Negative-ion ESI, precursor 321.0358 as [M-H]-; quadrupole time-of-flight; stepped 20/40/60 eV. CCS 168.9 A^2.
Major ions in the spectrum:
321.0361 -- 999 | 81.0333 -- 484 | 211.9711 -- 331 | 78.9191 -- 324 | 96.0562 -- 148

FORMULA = C13H15BrN4O
FRAGMENTS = 211.9711 C8H7BrNO-; 96.0562 C4H6N3-; 78.9191 Br-
DIAGNOSTIC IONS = 78.9191 = bromide
NAME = 4-bromo-2-methyl-N-[2-(4-methyl-4H-1,2,4-triazol-3-yl)ethyl]benzamide
SMILES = Cc1cc(Br)ccc1C(=O)NCCc1nncn1C
